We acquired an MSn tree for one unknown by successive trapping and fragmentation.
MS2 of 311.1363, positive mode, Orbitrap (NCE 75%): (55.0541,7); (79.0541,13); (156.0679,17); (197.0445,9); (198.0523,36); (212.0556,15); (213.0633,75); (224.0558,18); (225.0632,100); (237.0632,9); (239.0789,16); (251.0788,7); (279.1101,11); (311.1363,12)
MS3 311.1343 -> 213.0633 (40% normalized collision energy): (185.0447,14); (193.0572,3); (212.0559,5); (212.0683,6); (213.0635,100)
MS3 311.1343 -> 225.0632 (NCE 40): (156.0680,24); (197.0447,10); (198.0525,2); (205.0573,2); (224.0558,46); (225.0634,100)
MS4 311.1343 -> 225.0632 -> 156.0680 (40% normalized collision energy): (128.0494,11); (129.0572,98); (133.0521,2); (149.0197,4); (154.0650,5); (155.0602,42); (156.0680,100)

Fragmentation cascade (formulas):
C16H18F3N2O+ -(C6H10O)-> C10H8F3N2+
C16H18F3N2O+ -(C5H10O)-> C11H8F3N2+ -(CF3)-> C10H8N2+
1. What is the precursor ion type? [M+H]+
2. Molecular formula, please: C16H17F3N2O
3. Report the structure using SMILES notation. OCC1CCCN(c2ccnc3cc(C(F)(F)F)ccc23)C1
